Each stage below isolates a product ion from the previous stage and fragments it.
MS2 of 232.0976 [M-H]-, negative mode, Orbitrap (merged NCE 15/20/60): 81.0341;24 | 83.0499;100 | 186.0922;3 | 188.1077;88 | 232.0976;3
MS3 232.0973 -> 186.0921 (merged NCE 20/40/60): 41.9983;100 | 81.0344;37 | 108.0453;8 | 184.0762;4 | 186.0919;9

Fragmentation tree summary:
C13H14NO3- -(CH2O2)-> C12H12NO-
FORMULA: C13H15NO3
NAME: 2-(2-oxopiperidin-1-yl)-2-phenylacetic acid
SMILES: O=C1CCCCN1C(C(=O)O)c1ccccc1
